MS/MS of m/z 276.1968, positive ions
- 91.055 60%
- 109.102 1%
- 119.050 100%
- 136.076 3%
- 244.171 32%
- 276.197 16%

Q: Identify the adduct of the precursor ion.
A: [M+H]+
Q: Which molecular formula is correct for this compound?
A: C17H25NO2
Q: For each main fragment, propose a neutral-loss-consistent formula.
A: 244.171 C16H22NO+, 119.050 C8H7O+, 91.055 C7H7+
Q: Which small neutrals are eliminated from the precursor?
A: CH4O (methanol) to 244.171
Q: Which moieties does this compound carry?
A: amide; methoxy; benzene ring
Q: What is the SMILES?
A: O=C(NCC1(CCOC)CCCC1)c1ccccc1C
Q: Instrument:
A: Bruker timsTOF Pro 2
Q: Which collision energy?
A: stepped 20/40/60 eV
Q: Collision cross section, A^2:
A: 166.0
